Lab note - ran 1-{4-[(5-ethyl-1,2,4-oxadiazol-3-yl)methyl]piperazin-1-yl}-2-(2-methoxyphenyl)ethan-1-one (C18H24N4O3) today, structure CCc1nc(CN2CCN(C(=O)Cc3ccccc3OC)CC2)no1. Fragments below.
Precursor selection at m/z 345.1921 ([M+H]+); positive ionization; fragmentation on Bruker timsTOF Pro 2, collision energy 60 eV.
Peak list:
above 30% of base peak | 91.055
5-30% | 121.066 99.093 93.071
below 5% | 70.066 84.069
